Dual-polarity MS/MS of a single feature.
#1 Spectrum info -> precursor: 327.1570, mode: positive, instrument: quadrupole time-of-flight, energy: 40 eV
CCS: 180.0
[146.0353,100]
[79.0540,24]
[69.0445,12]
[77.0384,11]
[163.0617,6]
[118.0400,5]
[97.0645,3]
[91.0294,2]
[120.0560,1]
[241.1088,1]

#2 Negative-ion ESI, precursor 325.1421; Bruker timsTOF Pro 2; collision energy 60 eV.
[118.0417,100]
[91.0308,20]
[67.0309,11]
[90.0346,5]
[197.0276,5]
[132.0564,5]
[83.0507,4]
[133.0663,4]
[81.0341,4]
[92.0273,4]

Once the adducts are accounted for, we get 326.1497 from 327.1570 as [M+H]+; 326.1494 from 325.1421 as [M-H]-.
Formula: C16H18N6O2
Fragments: from the [M+H]+ precursor, 163.0617 C7H7N4O+, 146.0353 C7H4N3O+, 79.0540 C6H7+, 77.0384 C6H5+, 69.0445 C3H5N2+
Smiles: c12ccc(C(=O)NC3CC(Cn4cccn4)CC3O)cn1ncn2
